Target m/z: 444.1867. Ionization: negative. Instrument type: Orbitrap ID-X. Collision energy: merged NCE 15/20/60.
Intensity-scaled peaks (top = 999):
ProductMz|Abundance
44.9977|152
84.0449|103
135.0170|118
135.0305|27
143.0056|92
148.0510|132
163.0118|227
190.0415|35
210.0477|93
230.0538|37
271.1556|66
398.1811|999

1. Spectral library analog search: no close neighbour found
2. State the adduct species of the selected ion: [M+HCOO]-
3. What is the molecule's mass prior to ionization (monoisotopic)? 399.1882
4. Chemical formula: C18H24F3N5O2
5. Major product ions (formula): 398.1811 C18H23F3N5O2-; 271.1556 C15H19N4O-; 148.0510 C7H6N3O-; 84.0449 C4H6NO-
6. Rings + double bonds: 8
7. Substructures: lactam, urea, piperidine, pyrazole, trifluoromethyl
8. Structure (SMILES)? O=C(Nc1cn(CC(F)(F)F)nc1C1CC1)N1CCC(N2CCCC2=O)CC1
